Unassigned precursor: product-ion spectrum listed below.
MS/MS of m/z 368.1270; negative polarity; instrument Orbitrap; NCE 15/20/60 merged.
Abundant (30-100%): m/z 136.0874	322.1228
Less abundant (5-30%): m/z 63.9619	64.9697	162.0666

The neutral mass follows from [M+HCOO]- as 368.1270 - 44.9982 = 323.1288 Da.
Even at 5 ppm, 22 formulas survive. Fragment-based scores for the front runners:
C9H22N7O2PS -1.7 ppm, 46%
C11H17N9OS +3.5 ppm, 46%
C14H23ClFNO4 -3.6 ppm, 54%
C13H23F2N3S2 -4.2 ppm, 94%
C15H21N3O3S -4.8 ppm, 100%
Top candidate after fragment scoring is C15H21N3O3S at -4.8 ppm with RDBE 7.
Reading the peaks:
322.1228 C15H20N3O3S-, loss of formic acid from the adduct (CH2O2)
162.0666 C8H8N3O-, loss of C8H14O4S
136.0874 C7H10N3-, loss of C9H12O5S
64.9697 HO2S-, loss of C16H21N3O3
63.9619 O2S-, loss of C16H22N3O3
Matched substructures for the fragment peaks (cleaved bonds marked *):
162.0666 *C(=O)Nc1n[nH]c(C2CC2)c1C
136.0874 *Nc1n[nH]c(C2CC2)c1C
Candidate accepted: Cc1c(NC(=O)C2CC23CCS(=O)(=O)CC3)n[nH]c1C1CC1, C15H21N3O3S.
